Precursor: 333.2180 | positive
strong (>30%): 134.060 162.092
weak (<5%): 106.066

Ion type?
[M+H]+
Formula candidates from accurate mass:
C19H28N2O3 (+2.2 ppm), C12H25FN8O2 (+6.8 ppm), C16H32N2O3S (-7.9 ppm), C16H29F5O (-9.4 ppm); 19 CHNOPSFCl formulas within 10 ppm
Q: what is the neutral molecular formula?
C19H28N2O3
Fragment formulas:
162.092 C10H12NO+; 134.060 C8H8NO+; 106.066 C7H8N+
Which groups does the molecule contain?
amide; pyridine
Elucidated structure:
CCC(OC1CCCC1)C(=O)NC1CCCOC1c1ccncc1
Instrument:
Bruker timsTOF Pro 2
Energy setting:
40 eV
CCS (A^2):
184.6
